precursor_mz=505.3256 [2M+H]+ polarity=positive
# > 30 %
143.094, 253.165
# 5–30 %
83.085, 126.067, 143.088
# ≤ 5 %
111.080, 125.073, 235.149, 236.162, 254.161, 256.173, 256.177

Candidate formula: C12H20N4O2
Formula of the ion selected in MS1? C24H41N8O4+
Proposed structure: O=C(NCCCc1n[nH]c(=O)[nH]1)C1CCCCC1
What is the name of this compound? N-[3-(5-oxo-2,5-dihydro-1H-1,2,4-triazol-3-yl)propyl]cyclohexanecarboxamide
Instrument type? Bruker timsTOF Pro 2
Which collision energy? 40 eV
Collision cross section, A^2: 233.5
